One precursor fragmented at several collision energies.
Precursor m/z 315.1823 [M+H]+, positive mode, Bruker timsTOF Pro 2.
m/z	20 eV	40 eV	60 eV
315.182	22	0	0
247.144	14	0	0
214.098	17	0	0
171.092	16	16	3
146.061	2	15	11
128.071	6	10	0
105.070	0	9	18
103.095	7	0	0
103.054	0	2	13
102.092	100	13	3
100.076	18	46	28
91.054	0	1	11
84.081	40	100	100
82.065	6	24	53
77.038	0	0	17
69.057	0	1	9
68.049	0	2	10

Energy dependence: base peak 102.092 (C5H12NO+) at low CE -> 84.081 (C5H10N+) at high CE.
Assign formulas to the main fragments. 247.144 C14H19N2O2+, 214.098 C12H12N3O+, 171.092 C11H11N2+, 146.061 C9H8NO+, 105.070 C8H9+, 103.054 C8H7+, 102.092 C5H12NO+, 100.076 C5H10NO+
Which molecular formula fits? C17H22N4O2
In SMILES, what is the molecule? CC1(O)CCN(C(=O)NCc2cccc(Cn3cccn3)c2)C1
